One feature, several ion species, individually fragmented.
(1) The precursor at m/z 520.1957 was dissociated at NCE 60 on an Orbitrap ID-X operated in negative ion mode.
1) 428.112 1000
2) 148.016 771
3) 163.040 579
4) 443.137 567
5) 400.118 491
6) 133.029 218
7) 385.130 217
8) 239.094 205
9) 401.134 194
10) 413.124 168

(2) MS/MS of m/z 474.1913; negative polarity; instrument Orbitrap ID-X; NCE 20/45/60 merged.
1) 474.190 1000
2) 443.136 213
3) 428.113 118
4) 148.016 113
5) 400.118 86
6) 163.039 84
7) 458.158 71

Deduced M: 475.1975 from 520.1957 as [M+HCOO]-, 475.1986 from 474.1913 as [M-H]-.
Question: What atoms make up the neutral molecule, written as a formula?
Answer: C28H29NO6
Question: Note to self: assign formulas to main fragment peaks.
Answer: from the [M+HCOO]- precursor, 443.137 C26H21NO6-; 133.029 C8H5O2-
Question: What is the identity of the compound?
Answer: STAT3-IN-1
Question: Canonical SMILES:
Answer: c1(OC)cc(C=Cc2ccc(NC(=O)C=Cc3cc(OC)c(OC)c(OC)c3)cc2)cc(OC)c1
